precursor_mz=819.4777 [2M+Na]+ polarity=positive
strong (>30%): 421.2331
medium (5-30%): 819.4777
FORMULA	C21H30N6O2
PRECURSOR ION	C42H60N12NaO4+
INSTRUMENT	Bruker timsTOF Pro 2
COLLISION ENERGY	stepped 20/40/60 eV
CCS	276.0
